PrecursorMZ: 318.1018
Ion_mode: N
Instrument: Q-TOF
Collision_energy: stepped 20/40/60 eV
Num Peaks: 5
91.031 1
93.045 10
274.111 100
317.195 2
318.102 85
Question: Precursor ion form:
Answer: [M-H]-
Question: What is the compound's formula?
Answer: C16H18ClN3O2
Question: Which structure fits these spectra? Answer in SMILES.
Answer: O=C(O)c1cccc(Cl)c1CN1CCC(c2cn[nH]c2)CC1
